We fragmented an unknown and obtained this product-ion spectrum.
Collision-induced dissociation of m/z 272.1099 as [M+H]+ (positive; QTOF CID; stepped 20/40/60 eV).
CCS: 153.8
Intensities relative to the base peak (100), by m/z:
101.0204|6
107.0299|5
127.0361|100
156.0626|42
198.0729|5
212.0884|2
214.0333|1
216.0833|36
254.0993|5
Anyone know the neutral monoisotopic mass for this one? 271.1020
What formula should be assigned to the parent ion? C13H16F2NO3+
Which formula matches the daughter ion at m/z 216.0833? C10H12F2NO2+
MolecularFormula: C13H15F2NO3
Which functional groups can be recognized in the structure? carboxylic acid, amide, benzene ring, aryl fluoride
Structure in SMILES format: c1cc(F)c(F)c(CN(CCC(=O)O)C(=O)CC)c1
